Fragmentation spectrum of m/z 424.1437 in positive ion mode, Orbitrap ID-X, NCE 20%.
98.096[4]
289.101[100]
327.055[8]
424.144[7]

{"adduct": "[M+H]+", "candidate_formulas": "C21H21N5O3S (-0.2 ppm), C21H27ClNO4P (-0.5 ppm), C21H19ClFN7 (-2.4 ppm); 89 CHNOPSFCl formulas within 5 ppm", "formula": "C21H21N5O3S", "groups": "sulfonamide, benzene ring, pyridine, piperidine, imidazole", "smiles": "O=S(=O)(c1cccc2cccnc12)N1CCC(COc2ccc3nccn3n2)CC1"}
